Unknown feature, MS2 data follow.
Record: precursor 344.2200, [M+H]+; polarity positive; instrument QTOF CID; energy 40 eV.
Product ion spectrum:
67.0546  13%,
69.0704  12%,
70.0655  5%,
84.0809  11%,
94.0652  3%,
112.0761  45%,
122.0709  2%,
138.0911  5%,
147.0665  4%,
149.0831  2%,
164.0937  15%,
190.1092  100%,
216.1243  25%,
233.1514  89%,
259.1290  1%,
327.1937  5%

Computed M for [M+H]+: 344.2200 - 1.0073 = 343.2127
Of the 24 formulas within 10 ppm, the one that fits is C17H25N7O (+1.9 ppm, RDBE 9).
Breaking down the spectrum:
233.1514 C11H17N6+, loss of C6H9NO
216.1243 C11H14N5+, loss of C6H12N2O
190.1092 C9H12N5+, loss of C8H14N2O
164.0937 C7H10N5+, loss of C10H16N2O
112.0761 C6H10NO+, loss of C11H16N6
84.0809 C5H10N+, loss of C12H16N6O
70.0655 C4H8N+, loss of C13H18N6O
69.0704 C5H9+, loss of C12H17N7O
67.0546 C5H7+, loss of C12H19N7O
Parts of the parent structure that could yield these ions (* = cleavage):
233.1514 *N1CCN(c2nc(C)nc3c2cnn3C)CC1
216.1243 *CCN(CC*)c1nc(C)nc2c1cnn2C
164.0937 *N(*)c1nc(C)nc2c1cnn2C
112.0761 *C(=O)C1CCC(N)C1
The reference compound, Cc1nc(N2CCN(C(=O)C3CCC(N)C3)CC2)c2cnn(C)c2n1, has the formula C17H25N7O.
